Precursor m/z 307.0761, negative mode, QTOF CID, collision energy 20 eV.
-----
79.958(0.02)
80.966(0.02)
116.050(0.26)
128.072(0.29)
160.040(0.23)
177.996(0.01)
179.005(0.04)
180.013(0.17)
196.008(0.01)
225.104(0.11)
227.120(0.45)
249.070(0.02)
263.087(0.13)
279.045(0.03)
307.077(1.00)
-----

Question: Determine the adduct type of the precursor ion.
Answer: [M-H]-
Question: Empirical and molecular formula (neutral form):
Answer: C14H16N2O4S
Question: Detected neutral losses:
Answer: CO2 (carbon dioxide) to 263.087
Question: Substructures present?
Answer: carboxylic acid; nitrile; sulfonamide; benzene ring
Question: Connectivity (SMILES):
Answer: N#Cc1cccc(CS(=O)(=O)N(CC(=O)O)C2CCC2)c1
